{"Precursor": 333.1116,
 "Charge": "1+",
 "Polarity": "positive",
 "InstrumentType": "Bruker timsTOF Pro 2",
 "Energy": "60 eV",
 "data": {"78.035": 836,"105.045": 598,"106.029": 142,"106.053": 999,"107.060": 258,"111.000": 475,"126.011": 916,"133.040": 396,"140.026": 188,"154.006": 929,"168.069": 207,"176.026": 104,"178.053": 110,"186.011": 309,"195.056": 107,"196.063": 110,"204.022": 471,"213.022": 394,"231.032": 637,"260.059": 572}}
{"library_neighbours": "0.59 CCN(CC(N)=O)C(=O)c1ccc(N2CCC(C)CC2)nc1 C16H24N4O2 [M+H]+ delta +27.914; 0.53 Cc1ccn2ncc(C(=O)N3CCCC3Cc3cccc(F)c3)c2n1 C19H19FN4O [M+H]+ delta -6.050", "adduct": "[M+H]+", "candidate_formulas": "C16H17ClN4O2 (+1.0 ppm), C9H17ClN10S (-1.1 ppm), C16H16F4O3 (+2.3 ppm), C10H17F4N4O2P (+5.4 ppm), C9H22ClN4O5P (+8.1 ppm); 82 CHNOPSFCl formulas within 10 ppm", "formula": "C16H17ClN4O2", "fragments": "154.006 C7H5ClNO+, 126.011 C6H5ClN+, 106.053 C6H6N2+", "groups": "amide; benzene ring; pyridine; aryl chloride", "smiles": "CCNC(=O)CNc1ccc(C(=O)Nc2cccc(Cl)c2)cn1", "name": "N-(3-chlorophenyl)-6-{[(ethylcarbamoyl)methyl]amino}pyridine-3-carboxamide"}
